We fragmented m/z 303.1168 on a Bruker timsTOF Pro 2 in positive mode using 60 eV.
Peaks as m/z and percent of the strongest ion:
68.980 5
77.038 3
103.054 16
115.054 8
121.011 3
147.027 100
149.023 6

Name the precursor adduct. [M+H]+
State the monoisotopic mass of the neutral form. 302.1089
Diagnostic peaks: 77.038 = phenyl
Which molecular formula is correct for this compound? C16H18N2O2S
What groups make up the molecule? amide; lactam; benzene ring; thiophene
Putative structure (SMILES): CN1CC(C(=O)N(C)Cc2csc3ccccc23)CC1=O
